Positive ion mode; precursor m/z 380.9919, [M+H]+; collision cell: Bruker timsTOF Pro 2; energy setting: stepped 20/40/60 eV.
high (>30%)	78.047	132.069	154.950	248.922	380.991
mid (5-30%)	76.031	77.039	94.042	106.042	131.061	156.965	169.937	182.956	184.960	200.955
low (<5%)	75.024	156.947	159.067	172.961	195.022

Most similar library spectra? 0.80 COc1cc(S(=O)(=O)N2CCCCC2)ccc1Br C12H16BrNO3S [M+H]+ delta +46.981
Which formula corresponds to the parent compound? C15H13BrN2O3S
Elemental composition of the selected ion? C15H14BrN2O3S+
Any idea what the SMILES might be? COc1ccc(Br)cc1S(=O)(=O)n1c(C)nc2ccccc21
Putative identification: 1-(5-bromo-2-methoxybenzenesulfonyl)-2-methyl-1H-1,3-benzodiazole
